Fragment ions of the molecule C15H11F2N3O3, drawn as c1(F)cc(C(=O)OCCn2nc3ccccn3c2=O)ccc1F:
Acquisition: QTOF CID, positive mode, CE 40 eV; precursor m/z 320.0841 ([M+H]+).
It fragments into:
141.0163 1.000 C7H3F2O+; 113.0205 0.243 C6H3F2+; 162.0672 0.085; 93.0455 0.062; 185.0416 0.048 C9H7F2O2+
Collision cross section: 169.5
